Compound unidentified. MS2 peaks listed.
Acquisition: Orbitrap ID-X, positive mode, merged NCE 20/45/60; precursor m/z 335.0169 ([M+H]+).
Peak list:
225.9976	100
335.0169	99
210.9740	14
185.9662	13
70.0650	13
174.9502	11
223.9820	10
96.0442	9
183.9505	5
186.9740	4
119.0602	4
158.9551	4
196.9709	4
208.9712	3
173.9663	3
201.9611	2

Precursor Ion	C10H16BrN4O2S+
Fragments	225.9976 C8H9BrN3+; 185.9662 C5H5BrN3+; 70.0650 C4H8N+
Formula	C10H15BrN4O2S
Rdbe	5
Smiles	CN(C1CCN(c2ncc(Br)cn2)C1)S(C)(=O)=O
Name	N-[1-(5-bromopyrimidin-2-yl)pyrrolidin-3-yl]-N-methylmethanesulfonamide
